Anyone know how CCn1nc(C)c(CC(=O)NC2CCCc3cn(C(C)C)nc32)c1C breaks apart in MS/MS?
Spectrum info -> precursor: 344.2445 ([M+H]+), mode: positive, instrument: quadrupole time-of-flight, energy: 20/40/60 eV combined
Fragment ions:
163.1242 100 = C10H15N2+
121.0767 68 = C7H9N2+
344.2449 15 = C19H30N5O+
94.0658 7 = C6H8N+
182.1299 7 = C9H16N3O+
137.1084 3 = C8H13N2+
Collision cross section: 187.9
